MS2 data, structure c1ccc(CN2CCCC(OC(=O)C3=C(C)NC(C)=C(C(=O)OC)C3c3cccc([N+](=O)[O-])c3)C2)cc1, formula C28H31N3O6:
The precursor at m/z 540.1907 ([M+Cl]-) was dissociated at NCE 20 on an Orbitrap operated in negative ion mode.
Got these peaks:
moderate (5-30%) at m/z 122.0238 / 381.1803 / 313.0809.
intense (30-100%) at m/z 504.2115 [C28H30N3O6-].
